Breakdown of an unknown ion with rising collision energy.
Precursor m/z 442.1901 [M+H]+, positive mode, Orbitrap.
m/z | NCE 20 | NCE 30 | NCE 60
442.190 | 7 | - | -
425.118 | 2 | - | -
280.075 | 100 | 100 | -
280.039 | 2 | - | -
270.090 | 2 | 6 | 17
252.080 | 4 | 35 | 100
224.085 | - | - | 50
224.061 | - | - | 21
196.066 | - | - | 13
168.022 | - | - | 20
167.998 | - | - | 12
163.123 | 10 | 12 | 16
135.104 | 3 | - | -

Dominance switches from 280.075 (C12H14N3O3S+) to 252.080 (C11H14N3O2S+) across the collision energy range.
{"formula": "C22H27N5O3S", "smiles": "CC(C)CN1C(=O)CSc2cnn(CC(=O)N3CCN(c4ccccc4)CC3)c(=O)c21"}
